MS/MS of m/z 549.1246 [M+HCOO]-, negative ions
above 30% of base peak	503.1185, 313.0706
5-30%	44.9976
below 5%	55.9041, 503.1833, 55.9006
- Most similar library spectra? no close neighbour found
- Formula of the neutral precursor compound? C24H24O12
- What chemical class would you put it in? Flavonoids
- Notes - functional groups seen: ester, phenol, alcohol, methoxy, glycoside, benzene ring
- Top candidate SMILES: COC(=O)C1OC(Oc2cc3oc(-c4ccc(OC)cc4)cc(=O)c3c(O)c2OC)C(O)C(O)C1O
- Proposed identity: Comanthosid A
- Documented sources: Comanthosphace japonica
- Instrument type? Orbitrap ID-X
- Which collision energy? 15% (normalized)
